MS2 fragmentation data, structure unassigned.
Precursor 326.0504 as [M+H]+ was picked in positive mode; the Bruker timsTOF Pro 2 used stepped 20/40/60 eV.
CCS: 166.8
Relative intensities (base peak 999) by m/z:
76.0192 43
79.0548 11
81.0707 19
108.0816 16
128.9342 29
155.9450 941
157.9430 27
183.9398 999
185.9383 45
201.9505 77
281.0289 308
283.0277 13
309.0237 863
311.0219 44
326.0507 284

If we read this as [M+H]+, the neutral should be 326.0504 - 1.0073 = 325.0431 Da.
Elemental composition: C13H16BrN3O2, +1.6 ppm, RDBE 7.
Observed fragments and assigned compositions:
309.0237 C13H14BrN2O2+, loss of ammonia (H3N)
281.0289 C12H14BrN2O+, loss of formamide (or NH3 + CO) (CH3NO)
183.9398 C6H3BrNO+, loss of C7H14N2O
155.9450 C5H3BrN+, loss of C8H14N2O2
76.0192 C5H2N+, loss of C8H15BrN2O2
Cleaved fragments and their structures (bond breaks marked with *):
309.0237 *C(=O)C1CCC(C)N(C(=O)c2cncc(Br)c2)C1
281.0289 *C1CCC(C)N(C(=O)c2cncc(Br)c2)C1
183.9398 *C(=O)c1cncc(Br)c1
155.9450 *c1cncc(Br)c1
The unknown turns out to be 1-(5-bromopyridine-3-carbonyl)-6-methylpiperidine-3-carboxamide; its formula is C13H16BrN3O2 and its SMILES is CC1CCC(C(N)=O)CN1C(=O)c1cncc(Br)c1.
